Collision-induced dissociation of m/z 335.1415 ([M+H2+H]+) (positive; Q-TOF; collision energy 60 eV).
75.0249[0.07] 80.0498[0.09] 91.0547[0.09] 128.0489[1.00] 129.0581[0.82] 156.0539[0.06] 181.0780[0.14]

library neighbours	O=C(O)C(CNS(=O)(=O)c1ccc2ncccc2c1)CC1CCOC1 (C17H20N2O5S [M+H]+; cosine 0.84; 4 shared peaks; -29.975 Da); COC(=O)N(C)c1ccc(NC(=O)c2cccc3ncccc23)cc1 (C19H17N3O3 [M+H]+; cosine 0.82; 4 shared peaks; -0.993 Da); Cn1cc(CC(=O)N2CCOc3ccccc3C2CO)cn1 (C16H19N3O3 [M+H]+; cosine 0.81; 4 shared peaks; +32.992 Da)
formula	C17H20N2O3S
smiles	O=S(=O)(c1cccc2ccncc12)N1CCCC1C1CCCO1
